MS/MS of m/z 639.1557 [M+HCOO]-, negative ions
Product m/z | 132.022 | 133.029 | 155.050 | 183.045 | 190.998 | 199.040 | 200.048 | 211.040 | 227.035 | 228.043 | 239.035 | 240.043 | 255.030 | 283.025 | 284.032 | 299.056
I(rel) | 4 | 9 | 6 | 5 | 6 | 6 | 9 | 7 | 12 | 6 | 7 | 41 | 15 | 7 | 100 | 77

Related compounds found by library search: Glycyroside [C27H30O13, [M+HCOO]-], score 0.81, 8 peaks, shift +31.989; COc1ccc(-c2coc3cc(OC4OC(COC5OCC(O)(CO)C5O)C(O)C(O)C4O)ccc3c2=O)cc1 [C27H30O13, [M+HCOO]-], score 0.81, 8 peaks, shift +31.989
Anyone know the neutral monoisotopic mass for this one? 594.1585
Formula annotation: C27H30O15
Fragment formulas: 299.056 C16H11O6-; 284.032 C15H8O6-; 240.043 C14H8O4-
Is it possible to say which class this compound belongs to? Phenylpropanoids and polyketides > Isoflavonoids
Biosynthetic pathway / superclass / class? Shikimates and Phenylpropanoids / Isoflavonoids / Isoflavones
Predicted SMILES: COc1c(OC2OC(COC3OCC(O)C(O)C3O)C(O)C(O)C2O)cc2occ(-c3ccc(O)cc3)c(=O)c2c1O
What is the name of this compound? Tectorigenin 7-O-xylosylglucoside
Most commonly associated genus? Pueraria
Which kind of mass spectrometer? Orbitrap ID-X, MSn scans merged into one pseudo-MS2
CE: stepped or merged NCE 15/20/40/60
